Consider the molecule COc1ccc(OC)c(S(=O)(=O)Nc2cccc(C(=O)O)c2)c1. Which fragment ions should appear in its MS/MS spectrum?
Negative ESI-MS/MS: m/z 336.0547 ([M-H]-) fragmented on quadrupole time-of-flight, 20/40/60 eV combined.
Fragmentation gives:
92.051 6
95.014 6
120.022 6
123.009 9
136.040 5
170.061 6
197.048 3
198.056 29
201.023 6
242.045 4
262.019 5
276.034 11
277.042 10
292.066 8
321.032 7
336.055 100
CCS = 172.6
